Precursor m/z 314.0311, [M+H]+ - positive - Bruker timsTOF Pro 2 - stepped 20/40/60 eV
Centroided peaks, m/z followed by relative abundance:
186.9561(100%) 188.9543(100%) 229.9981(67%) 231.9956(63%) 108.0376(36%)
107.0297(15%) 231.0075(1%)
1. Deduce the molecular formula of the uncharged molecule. C12H13BrFN3O
2. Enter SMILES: o1c(C)nnc1CN(C)Cc1cc(F)ccc1Br
